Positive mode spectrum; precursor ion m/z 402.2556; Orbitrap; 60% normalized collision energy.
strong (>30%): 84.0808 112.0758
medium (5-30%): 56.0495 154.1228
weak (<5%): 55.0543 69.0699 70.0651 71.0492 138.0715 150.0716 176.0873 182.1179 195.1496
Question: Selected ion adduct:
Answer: [M+H]+
Question: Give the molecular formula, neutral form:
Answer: C23H32FN3O2
Question: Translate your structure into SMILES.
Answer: CCCC(=O)N1CCCC(C(=O)N2CCC(N3CCc4cc(F)ccc43)CC2)C1
